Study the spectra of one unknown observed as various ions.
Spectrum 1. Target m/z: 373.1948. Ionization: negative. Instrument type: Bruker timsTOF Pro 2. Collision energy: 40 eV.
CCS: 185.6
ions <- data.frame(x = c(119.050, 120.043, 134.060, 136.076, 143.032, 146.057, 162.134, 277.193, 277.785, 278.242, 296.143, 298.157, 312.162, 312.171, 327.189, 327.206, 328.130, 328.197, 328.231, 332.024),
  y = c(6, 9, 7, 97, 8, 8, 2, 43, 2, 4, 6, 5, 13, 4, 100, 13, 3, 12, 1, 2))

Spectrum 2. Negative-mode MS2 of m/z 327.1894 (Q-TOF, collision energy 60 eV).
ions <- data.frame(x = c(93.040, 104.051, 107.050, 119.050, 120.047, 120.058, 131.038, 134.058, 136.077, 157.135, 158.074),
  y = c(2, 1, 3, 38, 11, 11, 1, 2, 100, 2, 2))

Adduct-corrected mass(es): 328.1966 from 373.1948 as [M+HCOO]-; 328.1967 from 327.1894 as [M-H]-.
Provide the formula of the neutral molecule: C17H26F2N2O2
Key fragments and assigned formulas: from the [M-H]- precursor, 136.077 C8H10NO-, 120.058 C8H8O-, 119.050 C8H7O-
What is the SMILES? C(CC(C)(C)C)(NC)C(=O)NC(C)c1cccc(OC(F)F)c1
